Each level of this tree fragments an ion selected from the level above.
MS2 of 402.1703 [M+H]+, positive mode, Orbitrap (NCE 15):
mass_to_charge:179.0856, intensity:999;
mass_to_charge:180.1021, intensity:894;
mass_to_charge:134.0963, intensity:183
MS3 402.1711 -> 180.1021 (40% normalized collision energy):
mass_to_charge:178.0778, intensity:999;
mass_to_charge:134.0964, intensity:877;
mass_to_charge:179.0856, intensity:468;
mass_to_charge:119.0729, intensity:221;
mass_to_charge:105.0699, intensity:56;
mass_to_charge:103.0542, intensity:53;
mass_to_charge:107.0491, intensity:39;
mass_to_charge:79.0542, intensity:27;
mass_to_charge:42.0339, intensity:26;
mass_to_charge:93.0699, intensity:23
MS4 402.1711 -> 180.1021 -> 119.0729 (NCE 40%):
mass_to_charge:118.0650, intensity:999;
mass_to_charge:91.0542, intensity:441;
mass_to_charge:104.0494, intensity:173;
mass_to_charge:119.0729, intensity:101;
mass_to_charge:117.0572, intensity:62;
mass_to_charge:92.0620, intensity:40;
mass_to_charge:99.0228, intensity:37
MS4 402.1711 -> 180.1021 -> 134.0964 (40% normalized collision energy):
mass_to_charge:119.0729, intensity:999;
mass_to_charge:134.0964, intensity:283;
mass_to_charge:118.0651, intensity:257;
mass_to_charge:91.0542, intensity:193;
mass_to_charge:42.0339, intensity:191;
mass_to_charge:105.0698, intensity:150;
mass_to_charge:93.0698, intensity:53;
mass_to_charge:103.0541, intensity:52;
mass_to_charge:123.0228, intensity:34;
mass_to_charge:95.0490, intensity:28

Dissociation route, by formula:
C25H24NO4+ -(C15H10O2)-> C10H14NO2+ -(C2H5O2)-> C8H9N+
C25H24NO4+ -(C15H10O2)-> C10H14NO2+ -(CH2O2)-> C9H12N+
What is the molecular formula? C25H23NO4. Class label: Carboxylic acids and derivatives / Amino acids, peptides, and analogues. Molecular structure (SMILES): CN(C(=O)OCC1c2ccccc2-c2ccccc21)C(Cc1ccccc1)C(=O)O.
